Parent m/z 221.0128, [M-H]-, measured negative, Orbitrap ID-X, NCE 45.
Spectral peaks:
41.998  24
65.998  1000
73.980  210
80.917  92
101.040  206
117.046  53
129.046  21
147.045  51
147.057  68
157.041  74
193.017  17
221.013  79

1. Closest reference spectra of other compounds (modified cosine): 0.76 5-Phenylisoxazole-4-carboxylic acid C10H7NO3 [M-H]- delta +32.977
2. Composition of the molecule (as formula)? C10H7ClN2O2
3. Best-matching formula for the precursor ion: C10H6ClN2O2-
4. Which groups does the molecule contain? benzene ring; aryl chloride
5. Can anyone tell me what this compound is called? 6-chloro-4-hydroxy-2-phenyl-3(2H)-pyridazinone
6. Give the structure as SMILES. O=c1cc(Cl)[nH]n(-c2ccccc2)c1=O
